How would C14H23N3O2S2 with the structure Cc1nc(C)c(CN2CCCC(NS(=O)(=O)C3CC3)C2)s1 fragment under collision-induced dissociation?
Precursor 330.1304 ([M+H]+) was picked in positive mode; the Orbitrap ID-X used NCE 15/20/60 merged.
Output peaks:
44.979	4%,
84.080	6%,
85.010	24%,
126.037	100%,
205.100	24%,
330.130	21%
